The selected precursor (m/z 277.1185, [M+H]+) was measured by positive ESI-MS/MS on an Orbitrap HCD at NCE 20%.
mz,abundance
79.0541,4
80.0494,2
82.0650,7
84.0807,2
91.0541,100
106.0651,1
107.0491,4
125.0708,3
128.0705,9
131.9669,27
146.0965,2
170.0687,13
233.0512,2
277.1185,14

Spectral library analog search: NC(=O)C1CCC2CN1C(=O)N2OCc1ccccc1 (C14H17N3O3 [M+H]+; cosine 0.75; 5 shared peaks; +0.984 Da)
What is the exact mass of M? 276.1110
Identify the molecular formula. C14H16N2O4
Write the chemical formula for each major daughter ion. 170.0687 C7H10N2O3+; 128.0705 C6H10NO2+; 91.0541 C7H7+; 82.0650 C5H8N+; 79.0541 C6H7+
Are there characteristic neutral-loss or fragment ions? 91.0541 = benzyl/tropylium; 84.0807 = tetrahydropyridinium (piperidine type)
IHD? 8
Top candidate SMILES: C1(C(=O)O)CCC2CN1C(=O)N2OCc1ccccc1
